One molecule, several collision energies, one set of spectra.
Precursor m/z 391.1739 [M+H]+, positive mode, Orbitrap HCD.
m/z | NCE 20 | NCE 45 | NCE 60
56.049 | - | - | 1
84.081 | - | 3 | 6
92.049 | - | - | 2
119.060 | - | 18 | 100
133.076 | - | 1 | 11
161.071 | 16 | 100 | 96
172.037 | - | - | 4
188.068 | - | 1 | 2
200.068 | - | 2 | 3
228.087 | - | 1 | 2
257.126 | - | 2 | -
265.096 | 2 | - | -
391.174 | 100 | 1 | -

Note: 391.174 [C20H22F3N4O+] is the top peak at low CE, replaced by 119.060 [C7H7N2+] once the energy is high.
Q: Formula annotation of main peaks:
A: 161.071 C9H9N2O+; 133.076 C8H9N2+; 119.060 C7H7N2+
Q: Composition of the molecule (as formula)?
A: C20H21F3N4O
Q: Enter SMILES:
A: C(CN1CCN(c2cccc(C(F)(F)F)c2)CC1)n1c(=O)[nH]c2ccccc21
Q: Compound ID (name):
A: Flibanserin
